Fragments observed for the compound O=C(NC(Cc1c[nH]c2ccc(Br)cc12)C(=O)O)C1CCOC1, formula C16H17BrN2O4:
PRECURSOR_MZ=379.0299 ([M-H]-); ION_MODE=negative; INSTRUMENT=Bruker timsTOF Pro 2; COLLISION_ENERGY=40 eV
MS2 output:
193.9608 100.0 "C8H5BrN-"
172.0618 51.7 "C7H10NO4-"
154.0511 33.7 "C7H8NO3-"
114.0568 55.5 "C5H8NO2-"
98.0627 61.9 "C5H8NO-"
84.0461 45.2 "C4H6NO-"
78.9193 68.0 "Br-"
74.0250 47.5 "C2H4NO2-"
